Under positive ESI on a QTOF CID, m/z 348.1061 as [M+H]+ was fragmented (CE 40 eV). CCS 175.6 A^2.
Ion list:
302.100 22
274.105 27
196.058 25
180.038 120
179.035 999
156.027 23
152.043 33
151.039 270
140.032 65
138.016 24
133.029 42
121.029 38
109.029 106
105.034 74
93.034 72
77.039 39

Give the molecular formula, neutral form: C15H16F3NO5. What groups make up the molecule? carboxylic acid, amide, benzene ring, morpholine, trifluoromethyl. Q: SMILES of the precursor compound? CC1CN(C(=O)c2cccc(OCC(=O)O)c2)CC(C(F)(F)F)O1.
